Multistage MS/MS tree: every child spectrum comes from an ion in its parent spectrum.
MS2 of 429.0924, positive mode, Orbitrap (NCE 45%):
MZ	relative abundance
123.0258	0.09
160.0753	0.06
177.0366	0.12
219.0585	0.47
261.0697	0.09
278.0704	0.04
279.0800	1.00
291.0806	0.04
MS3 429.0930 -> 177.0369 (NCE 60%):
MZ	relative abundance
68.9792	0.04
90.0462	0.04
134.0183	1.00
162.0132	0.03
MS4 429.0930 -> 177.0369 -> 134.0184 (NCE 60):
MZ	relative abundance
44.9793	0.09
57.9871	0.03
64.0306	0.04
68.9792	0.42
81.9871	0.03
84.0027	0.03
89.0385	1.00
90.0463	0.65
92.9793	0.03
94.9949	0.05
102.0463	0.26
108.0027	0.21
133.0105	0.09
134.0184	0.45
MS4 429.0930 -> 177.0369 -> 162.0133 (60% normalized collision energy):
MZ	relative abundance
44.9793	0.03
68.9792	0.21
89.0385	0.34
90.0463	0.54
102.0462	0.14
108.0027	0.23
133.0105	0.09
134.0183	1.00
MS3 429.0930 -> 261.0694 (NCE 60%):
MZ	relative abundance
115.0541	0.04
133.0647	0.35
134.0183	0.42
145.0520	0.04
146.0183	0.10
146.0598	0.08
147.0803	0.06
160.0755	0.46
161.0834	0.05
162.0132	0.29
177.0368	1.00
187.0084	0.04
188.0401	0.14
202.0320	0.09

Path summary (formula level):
C21H21N2O4S2+ -(C8H8O2S)-> C13H13N2O2S+
ADDUCT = [M+H]+
FORMULA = C21H20N2O4S2
SMILES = COc1ccc(-c2nc(NC(=O)CSc3ccccc3)sc2CCC(=O)O)cc1
